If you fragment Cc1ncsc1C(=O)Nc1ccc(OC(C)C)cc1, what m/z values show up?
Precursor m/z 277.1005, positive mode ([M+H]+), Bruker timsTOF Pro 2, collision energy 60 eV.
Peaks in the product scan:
70.995 18
72.003 5
73.011 33
80.050 4 C5H6N+
81.034 9
98.006 33 C4H4NS+
99.014 22 C4H5NS+
100.022 100 C4H6NS+
108.045 24 C6H6NO+
126.001 46 C5H4NOS+
